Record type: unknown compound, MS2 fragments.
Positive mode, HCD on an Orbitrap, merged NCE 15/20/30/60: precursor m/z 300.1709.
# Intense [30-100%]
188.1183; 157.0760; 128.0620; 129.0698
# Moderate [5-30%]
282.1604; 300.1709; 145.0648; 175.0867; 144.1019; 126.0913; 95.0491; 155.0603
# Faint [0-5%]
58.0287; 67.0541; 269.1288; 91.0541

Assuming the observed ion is [M+H]+, M is 300.1709 - 1.0073 = 299.1636 Da.
There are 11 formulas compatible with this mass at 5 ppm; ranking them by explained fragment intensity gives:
C17H21N3O2 +0.8 ppm, 100%
C8H23FN7O2P +0.5 ppm, 84%
C10H21N9S -1.5 ppm, 26%
Top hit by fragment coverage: C17H21N3O2 [+0.8 ppm, RDBE 9]
Consistent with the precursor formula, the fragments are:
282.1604 C17H20N3O+, loss of water (H2O)
188.1183 C11H14N3+, loss of C6H8O2
157.0760 C10H9N2+, loss of C7H13NO2
155.0603 C10H7N2+, loss of C7H15NO2
144.1019 C7H14NO2+, loss of C10H8N2
126.0913 C7H12NO+, loss of C10H10N2O
95.0491 C6H7O+, loss of C11H15N3O
67.0541 C5H7+, loss of C12H15N3O2
58.0287 C2H4NO+, loss of C15H18N2O
The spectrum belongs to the C17H21N3O2 compound CN(Cc1cc(-c2ccccc2)n[nH]1)C(=O)C1(O)CCCC1.
